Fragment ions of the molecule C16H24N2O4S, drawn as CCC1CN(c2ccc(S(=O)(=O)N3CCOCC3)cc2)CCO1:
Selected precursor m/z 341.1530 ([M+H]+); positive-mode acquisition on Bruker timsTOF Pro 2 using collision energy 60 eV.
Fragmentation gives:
(77.0392,11%)[C6H5+] (91.0547,24%) (104.0501,36%)[C7H6N+] (105.0579,100%)[C7H7N+] (117.0579,34%)[C8H7N+] (118.0655,52%)[C8H8N+] (120.0451,19%) (130.0657,29%)[C9H8N+] (131.0733,23%)[C9H9N+] (132.0813,34%)[C9H10N+] (134.0608,12%)[C8H8NO+] (144.0813,14%)[C10H10N+] (146.0967,15%)[C10H12N+] (147.1050,74%)[C10H13N+] (149.0844,19%)[C9H11NO+] (160.1127,16%)[C11H14N+] (162.0920,12%)[C10H12NO+] (168.0119,8%)[C7H6NO2S+] (191.1311,42%)[C12H17NO+] (255.0808,19%)[C11H15N2O3S+]
CCS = 188.1
